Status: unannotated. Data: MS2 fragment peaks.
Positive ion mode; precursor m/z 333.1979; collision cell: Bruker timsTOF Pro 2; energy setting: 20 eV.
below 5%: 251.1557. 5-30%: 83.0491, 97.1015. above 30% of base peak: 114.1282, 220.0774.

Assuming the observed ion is [M+H]+, M is 333.1979 - 1.0073 = 332.1906 Da.
Accurate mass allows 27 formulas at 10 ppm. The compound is C19H25FN2O2 (+1.9 ppm, 8 rings plus double bonds).
Subformula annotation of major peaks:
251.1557 C14H20FN2O+, loss of C5H6O
220.0774 C12H11FNO2+, loss of C7H15N
114.1282 C7H16N+, loss of C12H10FNO2
97.1015 C7H13+, loss of C12H13FN2O2
83.0491 C5H7O+, loss of C14H19FN2O
Parts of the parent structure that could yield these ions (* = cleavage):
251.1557 *Nc1ccc(F)cc1C(=O)NC1CCCCCC1
220.0774 *C(=O)c1cc(F)ccc1NC(=O)C1CC1C
114.1282 *NC1CCCCCC1
97.1015 *C1CCCCCC1
Our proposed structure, c1(F)ccc(NC(=O)C2CC2C)c(C(=O)NC2CCCCCC2)c1, matches the formula C19H25FN2O2.
